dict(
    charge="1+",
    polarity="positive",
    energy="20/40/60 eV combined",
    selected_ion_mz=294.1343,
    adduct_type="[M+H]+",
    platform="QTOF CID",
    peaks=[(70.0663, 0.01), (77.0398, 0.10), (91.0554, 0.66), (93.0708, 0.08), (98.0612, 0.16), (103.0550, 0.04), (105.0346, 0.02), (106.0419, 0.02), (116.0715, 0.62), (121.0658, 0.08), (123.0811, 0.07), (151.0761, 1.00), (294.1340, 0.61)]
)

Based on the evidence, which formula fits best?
C15H19NO5
Annotate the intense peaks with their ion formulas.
151.0761 C9H11O2+; 116.0715 C5H10NO2+; 98.0612 C5H8NO+; 91.0554 C7H7+; 77.0398 C6H5+
Which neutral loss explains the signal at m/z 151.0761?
C6H9NO3
Class-specific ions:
91.0554 = benzyl/tropylium, 77.0398 = phenyl
Structural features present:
carboxylic acid, amide, methoxy, benzene ring, pyrrolidine
Please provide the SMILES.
COc1cccc(OC)c1CC(=O)N1CCC(C(=O)O)C1
